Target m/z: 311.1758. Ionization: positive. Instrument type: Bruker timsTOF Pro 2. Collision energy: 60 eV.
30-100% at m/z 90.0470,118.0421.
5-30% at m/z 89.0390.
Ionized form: [M+H]+
Theoretical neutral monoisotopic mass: 310.1681
Predicted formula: C19H22N2O2
Report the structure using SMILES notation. O=C(c1ccc(COc2ccccc2)cc1)N1CCCNCC1
